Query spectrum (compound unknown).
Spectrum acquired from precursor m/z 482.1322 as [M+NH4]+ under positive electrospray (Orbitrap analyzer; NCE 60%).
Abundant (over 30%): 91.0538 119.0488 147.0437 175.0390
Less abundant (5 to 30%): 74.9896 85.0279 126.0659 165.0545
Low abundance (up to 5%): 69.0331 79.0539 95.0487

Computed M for [M+NH4]+: 482.1322 - 18.0338 = 464.0984
There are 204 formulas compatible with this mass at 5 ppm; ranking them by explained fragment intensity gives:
C19H23ClF2N2O5S -0.1 ppm, 100%
C16H26ClN6O2PS2 -0.2 ppm, 100%
C20H21FN4O4S2 -1.0 ppm, 100%
C18H24O12S -1.0 ppm, 97%
Coverage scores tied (C18H24O12S, C20H21FN4O4S2); formula set to C18H24O12S (-1.0 ppm, RDBE 7).
Diagnostic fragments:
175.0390 C10H7O3+, loss of C8H21NO9S
165.0545 C9H9O3+, loss of C9H19NO9S
147.0437 C9H7O2+, loss of C9H21NO10S
119.0488 C8H7O+, loss of C10H21NO11S
95.0487 C6H7O+, loss of C12H21NO11S
85.0279 C4H5O2+, loss of C14H23NO10S
79.0539 C6H7+, loss of C12H21NO12S
74.9896 C2H3OS+, loss of C16H25NO11
Substructures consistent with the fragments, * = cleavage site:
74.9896 *C(=O)SC
To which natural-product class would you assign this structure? Terpenoids; Monoterpenoids
Natural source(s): Paederia scandens, Paederia foetida, Saprosma scortechinii
On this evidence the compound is paederosidic acid (C18H24O12S), SMILES CSC(=O)OCC1=CC(O)C2C(C(=O)O)=COC(OC3OC(CO)C(O)C(O)C3O)C12.
